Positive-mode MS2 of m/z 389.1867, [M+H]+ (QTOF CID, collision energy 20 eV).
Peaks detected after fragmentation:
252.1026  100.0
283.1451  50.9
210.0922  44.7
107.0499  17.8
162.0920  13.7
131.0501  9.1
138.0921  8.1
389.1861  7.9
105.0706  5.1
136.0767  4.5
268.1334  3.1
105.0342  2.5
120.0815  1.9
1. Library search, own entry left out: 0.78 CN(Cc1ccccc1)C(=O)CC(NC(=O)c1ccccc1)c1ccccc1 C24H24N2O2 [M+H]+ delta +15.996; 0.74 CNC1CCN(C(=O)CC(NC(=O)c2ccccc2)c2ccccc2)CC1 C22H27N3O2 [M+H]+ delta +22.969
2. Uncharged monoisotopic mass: 388.1787
3. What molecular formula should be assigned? C24H24N2O3
4. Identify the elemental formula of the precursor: C24H25N2O3+
5. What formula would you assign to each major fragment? 283.1451 C17H19N2O2+; 252.1026 C16H14NO2+; 210.0922 C14H12NO+; 162.0920 C10H12NO+; 107.0499 C7H7O+
6. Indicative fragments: 107.0499 = hydroxybenzyl; 105.0342 = benzoyl
7. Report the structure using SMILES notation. CN(Cc1ccc(O)cc1)C(=O)CC(NC(=O)c1ccccc1)c1ccccc1
